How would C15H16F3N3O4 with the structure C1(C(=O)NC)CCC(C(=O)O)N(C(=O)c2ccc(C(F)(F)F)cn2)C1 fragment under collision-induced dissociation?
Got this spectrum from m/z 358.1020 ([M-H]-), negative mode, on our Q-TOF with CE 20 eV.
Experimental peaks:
189.083  3
209.090  6
226.099  2
229.096  6
246.105  22
257.091  3
266.111  48
274.099  2
286.117  100
294.105  5
314.112  41
358.102  99
Ion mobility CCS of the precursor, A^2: 176.9
